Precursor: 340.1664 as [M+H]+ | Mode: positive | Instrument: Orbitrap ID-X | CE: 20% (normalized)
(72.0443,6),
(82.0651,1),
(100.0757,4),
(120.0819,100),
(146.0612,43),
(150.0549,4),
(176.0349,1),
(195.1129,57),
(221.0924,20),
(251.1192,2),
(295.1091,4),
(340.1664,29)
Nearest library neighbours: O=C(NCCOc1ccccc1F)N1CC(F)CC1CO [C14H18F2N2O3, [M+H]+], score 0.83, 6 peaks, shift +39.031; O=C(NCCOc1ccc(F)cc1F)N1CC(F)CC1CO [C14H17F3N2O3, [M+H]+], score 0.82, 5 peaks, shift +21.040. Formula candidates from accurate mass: C16H22FN3O4 (-0.9 ppm), C17H23F2N3S (+3.1 ppm), C16H25ClF3NO (+4.3 ppm), C15H25F3NO2P (+4.8 ppm), C17H18FN7 (-4.9 ppm); 25 CHNOPSFCl formulas within 5 ppm. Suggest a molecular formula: C16H22FN3O4. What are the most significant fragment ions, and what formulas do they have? 195.1129 C10H15N2O2+, 146.0612 C6H9FNO2+, 120.0819 C5H11FNO+. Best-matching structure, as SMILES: COc1cc(C(=O)N(C)C)ccc1NC(=O)N1CCC(F)(CO)C1.
